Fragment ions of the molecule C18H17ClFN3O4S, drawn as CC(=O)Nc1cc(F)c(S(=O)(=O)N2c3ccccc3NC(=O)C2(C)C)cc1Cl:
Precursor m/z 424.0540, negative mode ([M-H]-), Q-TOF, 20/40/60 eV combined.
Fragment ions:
strong (>30%): 169.9815 [C7H2ClFNO-] 185.0053 186.0127 [C8H6ClFNO-] 249.9747 [C8H6ClFNO3S-]
medium (5-30%): 130.0303 [C8H4NO-] 150.0364 [C8H5FNO-] 248.9667 424.0540 [C18H16ClFN3O4S-]
weak (<5%): 200.9997
CCS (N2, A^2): 179.5
